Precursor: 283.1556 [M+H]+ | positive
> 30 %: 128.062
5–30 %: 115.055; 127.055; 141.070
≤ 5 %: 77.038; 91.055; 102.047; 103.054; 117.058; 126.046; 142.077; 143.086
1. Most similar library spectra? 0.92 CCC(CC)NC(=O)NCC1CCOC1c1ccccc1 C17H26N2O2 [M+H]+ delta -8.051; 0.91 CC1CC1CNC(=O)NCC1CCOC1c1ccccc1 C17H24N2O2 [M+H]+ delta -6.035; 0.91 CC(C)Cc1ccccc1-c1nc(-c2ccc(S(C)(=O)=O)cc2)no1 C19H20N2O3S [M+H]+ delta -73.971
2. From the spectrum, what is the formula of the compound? C16H18N4O
3. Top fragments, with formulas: 128.062 C10H8+; 127.055 C10H7+; 115.055 C9H7+
4. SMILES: O=C(CCn1cncn1)N1Cc2ccccc2C2(CC2)C1
5. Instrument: Bruker timsTOF Pro 2
6. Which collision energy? 60 eV
7. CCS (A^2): 170.6
